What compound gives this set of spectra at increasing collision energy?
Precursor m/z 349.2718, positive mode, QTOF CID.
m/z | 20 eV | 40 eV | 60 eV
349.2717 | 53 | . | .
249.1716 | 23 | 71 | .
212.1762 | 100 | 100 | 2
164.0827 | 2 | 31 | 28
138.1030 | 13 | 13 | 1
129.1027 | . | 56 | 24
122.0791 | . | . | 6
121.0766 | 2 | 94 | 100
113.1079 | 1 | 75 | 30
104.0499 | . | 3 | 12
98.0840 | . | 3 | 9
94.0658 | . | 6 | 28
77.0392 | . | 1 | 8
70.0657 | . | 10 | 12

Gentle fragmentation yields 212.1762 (C11H22N3O+) as the main ion, while stronger fragmentation makes 121.0766 (C7H9N2+) the main ion.
State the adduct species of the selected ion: [M+H]+. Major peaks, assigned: 249.1716 C13H21N4O+; 212.1762 C11H22N3O+; 164.0827 C8H10N3O+; 138.1030 C7H12N3+; 129.1027 C6H13N2O+; 121.0766 C7H9N2+; 113.1079 C6H13N2+; 104.0499 C7H6N+. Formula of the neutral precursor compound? C18H32N6O. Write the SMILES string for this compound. CN1CCN(CCC(C)(C)NC(=O)NC2CCc3[nH]cnc3C2)CC1. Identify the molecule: 1-[2-methyl-4-(4-methylpiperazin-1-yl)butan-2-yl]-3-(4,5,6,7-tetrahydro-1H-1,3-benzodiazol-5-yl)urea.
